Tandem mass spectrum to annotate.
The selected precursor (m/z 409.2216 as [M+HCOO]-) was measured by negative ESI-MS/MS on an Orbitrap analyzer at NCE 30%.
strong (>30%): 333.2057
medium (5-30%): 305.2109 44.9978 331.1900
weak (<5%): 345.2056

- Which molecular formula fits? C21H32O5
- What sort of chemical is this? Steroids and steroid derivatives / Hydroxysteroids
- Deduced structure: CC12CCC(O)CC1CCC1C2C(=O)CC2(C)C1CCC2(O)C(=O)CO
- Compound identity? Tetrahydrocortisone
